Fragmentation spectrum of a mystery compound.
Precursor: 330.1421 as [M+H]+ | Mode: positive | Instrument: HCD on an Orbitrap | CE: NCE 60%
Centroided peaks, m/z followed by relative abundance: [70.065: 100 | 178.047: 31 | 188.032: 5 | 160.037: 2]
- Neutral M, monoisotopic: 329.1351
- Which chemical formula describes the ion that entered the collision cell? C15H19F3N3O2+
- Determine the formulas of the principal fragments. 188.032 C8H5F3NO+; 70.065 C4H8N+
- Peak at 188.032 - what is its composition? C8H5F3NO+
- From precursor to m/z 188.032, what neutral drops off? C7H14N2O
- Which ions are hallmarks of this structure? 70.065 = pyrrolinium (proline/pyrrolidine immonium)
- Elemental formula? C15H18F3N3O2
- Unsaturation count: 7
- What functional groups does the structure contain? amide; pyridine; pyrrolidine; trifluoromethyl
- Structure, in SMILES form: c1ccc(C(F)(F)F)nc1CC(=O)N1CCCC1C(=O)N(C)C
